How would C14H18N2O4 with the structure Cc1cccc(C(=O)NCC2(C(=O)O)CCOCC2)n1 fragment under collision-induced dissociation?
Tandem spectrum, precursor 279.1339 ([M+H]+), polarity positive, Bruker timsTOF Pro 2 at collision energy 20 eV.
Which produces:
92.050 3.2; 97.065 20.6; 120.045 6.2; 137.071 20.2; 149.071 27.5; 203.119 18.7; 215.119 8.0; 233.129 100.0; 261.123 86.4; 279.134 34.6
Ion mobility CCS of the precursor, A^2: 166.8
